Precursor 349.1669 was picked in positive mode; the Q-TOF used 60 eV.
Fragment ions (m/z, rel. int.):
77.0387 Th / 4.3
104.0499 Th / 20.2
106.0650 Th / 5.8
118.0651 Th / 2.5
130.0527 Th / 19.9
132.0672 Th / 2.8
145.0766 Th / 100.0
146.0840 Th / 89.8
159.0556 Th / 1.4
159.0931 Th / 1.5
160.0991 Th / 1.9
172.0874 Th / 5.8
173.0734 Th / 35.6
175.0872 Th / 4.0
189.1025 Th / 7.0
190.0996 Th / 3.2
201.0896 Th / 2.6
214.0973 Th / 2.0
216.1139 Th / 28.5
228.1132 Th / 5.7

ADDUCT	[M+H]+
NEUTRAL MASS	348.1586
FRAGMENTS	228.1132 C13H14N3O+, 216.1139 C12H14N3O+, 172.0874 C10H10N3+, 146.0840 C9H10N2+, 145.0766 C9H9N2+, 130.0527 C8H6N2+, 106.0650 C7H8N+, 104.0499 C7H6N+
FORMULA	C20H20N4O2
RDBE	13
SMILES	Cc1nc2cc(C(=O)NC3CCN(c4ccccc4)C3=O)ccc2n1C
